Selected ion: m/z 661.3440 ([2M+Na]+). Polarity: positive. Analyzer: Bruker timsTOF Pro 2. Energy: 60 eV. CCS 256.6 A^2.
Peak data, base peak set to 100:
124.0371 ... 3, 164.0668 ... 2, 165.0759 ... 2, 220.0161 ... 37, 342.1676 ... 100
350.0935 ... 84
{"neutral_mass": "319.1784", "formula": "C18H25NO4", "precursor_ion": "C36H50N2NaO8+", "smiles": "COC1CC(CO)N(C(=O)COc2ccc3c(c2)CCCC3)C1"}
